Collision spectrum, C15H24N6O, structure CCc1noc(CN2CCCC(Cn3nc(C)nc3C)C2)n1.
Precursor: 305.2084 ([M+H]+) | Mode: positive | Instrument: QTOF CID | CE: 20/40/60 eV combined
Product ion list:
83.0612 59
110.0970 263
136.0873 24
154.0982 28
164.1187 72
207.1613 999
208.1567 170
305.2090 189
